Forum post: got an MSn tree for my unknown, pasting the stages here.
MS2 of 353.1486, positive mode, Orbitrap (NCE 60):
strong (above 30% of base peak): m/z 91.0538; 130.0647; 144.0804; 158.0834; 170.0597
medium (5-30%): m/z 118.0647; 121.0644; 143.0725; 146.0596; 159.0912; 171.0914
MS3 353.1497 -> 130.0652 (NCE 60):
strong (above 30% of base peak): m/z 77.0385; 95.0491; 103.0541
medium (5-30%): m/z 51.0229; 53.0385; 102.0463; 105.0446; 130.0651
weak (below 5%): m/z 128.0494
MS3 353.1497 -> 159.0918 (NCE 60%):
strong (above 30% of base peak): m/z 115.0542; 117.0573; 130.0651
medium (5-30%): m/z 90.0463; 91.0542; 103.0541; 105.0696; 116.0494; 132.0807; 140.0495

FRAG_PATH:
C20H21N2O4+ -(C11H13NO4)-> C9H8N+
C20H21N2O4+ -(C10H10O4)-> C10H11N2+
Q: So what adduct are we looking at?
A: [M+H]+
Q: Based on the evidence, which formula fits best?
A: C20H20N2O4
Q: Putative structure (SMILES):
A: OC(=O)C(Cc1c[nH]c2ccccc12)NC(=O)COc1ccccc1C
